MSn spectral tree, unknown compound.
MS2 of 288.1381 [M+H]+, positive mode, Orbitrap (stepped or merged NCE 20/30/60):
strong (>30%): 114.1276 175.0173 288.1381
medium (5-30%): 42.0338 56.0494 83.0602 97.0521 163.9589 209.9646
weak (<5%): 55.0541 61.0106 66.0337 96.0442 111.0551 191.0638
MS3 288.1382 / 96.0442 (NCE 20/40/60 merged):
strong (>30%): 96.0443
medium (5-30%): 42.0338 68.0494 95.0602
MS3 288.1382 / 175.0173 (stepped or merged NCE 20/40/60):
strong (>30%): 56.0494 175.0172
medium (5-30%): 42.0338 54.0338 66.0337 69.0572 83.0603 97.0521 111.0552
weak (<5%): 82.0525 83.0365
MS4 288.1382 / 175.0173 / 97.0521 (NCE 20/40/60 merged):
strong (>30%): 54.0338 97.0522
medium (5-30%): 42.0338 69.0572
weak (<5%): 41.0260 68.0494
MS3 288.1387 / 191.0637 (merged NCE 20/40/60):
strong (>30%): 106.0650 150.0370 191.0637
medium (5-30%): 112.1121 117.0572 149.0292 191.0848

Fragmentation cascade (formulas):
C12H22N3O3S+, minus C7H16N2O2S gives C5H6NO+
C12H22N3O3S+, minus C7H15N gives C5H7N2O3S+, minus NO2S gives C5H7NO+
Formula: C12H21N3O3S
Smiles: CCC1CCN(S(=O)(=O)NCc2ocnc2C)CC1
